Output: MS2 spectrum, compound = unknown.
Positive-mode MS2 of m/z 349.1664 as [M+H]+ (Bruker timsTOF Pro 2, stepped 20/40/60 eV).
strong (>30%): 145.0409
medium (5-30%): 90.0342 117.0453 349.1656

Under [M+H]+, neutral M equals 349.1664 - 1.0073 = 348.1591 Da.
Even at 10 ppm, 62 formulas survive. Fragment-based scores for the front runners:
C13H20N10S -0.5 ppm, 100%
C20H20N4O2 +1.4 ppm, 100%
C15H21ClN8 +3.9 ppm, 100%
Explained-intensity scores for C20H20N4O2 and C13H20N10S are indistinguishable; the molecular formula is C20H20N4O2 (+1.4 ppm, RDBE 13).
The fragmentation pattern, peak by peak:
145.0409 C8H5N2O+, loss of C12H16N2O
117.0453 C7H5N2+, loss of C13H16N2O2
90.0342 C6H4N+, loss of C14H17N3O2
Proposed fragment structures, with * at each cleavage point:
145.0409 *C(=O)c1cccc2cn[nH]c12
117.0453 *c1cccc2cn[nH]c12
Taken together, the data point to CN(C(=O)c1cccc2cn[nH]c12)C1CCN(Cc2ccccc2)C1=O (C20H20N4O2).
